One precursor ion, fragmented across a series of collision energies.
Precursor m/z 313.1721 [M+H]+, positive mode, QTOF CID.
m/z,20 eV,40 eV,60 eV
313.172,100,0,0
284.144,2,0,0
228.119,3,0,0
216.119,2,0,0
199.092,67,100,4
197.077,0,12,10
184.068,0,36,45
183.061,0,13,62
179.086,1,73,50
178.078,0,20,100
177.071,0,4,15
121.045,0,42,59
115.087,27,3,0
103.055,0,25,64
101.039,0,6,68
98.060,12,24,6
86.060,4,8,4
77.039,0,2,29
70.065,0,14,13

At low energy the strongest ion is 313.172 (C19H22FN2O+), but at high energy 178.078 (C14H10+) outgrows it.
1. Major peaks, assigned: 199.092 C14H12F+; 197.077 C14H10F+; 179.086 C14H11+; 178.078 C14H10+; 177.071 C11H10FO+; 121.045 C8H6F+; 115.087 C5H11N2O+; 103.055 C8H7+
2. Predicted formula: C19H21FN2O
3. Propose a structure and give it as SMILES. O=C(NC(Cc1ccccc1)c1ccccc1F)C1CCNC1
